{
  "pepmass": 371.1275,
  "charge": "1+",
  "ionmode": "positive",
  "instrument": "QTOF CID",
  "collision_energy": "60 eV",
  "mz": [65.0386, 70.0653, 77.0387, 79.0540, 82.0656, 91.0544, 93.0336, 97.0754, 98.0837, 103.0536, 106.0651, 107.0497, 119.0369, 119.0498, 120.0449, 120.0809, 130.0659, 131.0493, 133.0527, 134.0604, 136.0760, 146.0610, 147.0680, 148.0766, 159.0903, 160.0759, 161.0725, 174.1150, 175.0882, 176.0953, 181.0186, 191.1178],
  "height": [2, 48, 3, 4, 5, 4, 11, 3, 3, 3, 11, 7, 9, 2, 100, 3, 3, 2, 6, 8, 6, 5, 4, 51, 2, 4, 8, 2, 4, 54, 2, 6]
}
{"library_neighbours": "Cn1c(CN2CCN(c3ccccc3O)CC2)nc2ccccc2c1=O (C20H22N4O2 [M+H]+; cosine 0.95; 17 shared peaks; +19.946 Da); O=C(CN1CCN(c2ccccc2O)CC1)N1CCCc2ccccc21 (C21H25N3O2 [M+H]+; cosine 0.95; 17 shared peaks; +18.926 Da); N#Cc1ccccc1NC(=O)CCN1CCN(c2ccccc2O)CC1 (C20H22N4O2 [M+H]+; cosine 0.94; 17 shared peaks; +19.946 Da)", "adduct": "[M+H]+", "formula": "C19H19ClN4O2", "precursor_ion": "C19H20ClN4O2+", "smiles": "O=c1[nH]c(CN2CCN(c3ccccc3O)CC2)nc2cc(Cl)ccc12"}
